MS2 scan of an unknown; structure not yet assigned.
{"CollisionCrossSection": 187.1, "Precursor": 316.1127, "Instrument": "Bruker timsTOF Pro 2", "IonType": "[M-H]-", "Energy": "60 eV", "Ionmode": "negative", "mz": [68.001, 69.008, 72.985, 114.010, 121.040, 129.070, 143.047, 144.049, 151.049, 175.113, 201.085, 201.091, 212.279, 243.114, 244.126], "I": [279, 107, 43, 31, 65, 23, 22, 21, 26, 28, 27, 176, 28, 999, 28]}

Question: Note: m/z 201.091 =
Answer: C13H13O2-
Question: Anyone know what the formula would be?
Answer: C16H19N3O2S
Question: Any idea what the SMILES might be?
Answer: Cc1nnc(NC(=O)C2(c3ccccc3C)CCOCC2)s1
